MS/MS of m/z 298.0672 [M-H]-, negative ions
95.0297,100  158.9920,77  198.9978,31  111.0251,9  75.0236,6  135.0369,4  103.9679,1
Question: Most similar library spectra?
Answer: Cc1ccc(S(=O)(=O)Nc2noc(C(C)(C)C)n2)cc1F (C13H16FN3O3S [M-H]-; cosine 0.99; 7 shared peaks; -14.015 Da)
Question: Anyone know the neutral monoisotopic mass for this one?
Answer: 299.0740
Question: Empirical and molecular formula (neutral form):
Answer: C12H14FN3O3S
Question: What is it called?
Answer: N-(5-tert-butyl-1,2,4-oxadiazol-3-yl)-3-fluorobenzene-1-sulfonamide
Question: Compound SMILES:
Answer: CC(C)(C)c1nc(NS(=O)(=O)c2cccc(F)c2)no1
Question: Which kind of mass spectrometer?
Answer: Bruker timsTOF Pro 2
Question: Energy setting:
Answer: 40 eV
Question: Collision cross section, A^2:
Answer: 166.8
